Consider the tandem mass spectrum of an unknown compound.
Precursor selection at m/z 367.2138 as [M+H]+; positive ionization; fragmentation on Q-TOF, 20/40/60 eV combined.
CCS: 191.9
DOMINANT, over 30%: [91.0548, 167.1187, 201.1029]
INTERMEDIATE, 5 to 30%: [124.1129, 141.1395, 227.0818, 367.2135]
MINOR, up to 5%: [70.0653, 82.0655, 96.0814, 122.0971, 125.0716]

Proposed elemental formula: C21H26N4O2. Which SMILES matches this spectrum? O=C(Nc1cccn(Cc2ccccc2)c1=O)NC1CCN(C2CC2)CC1.
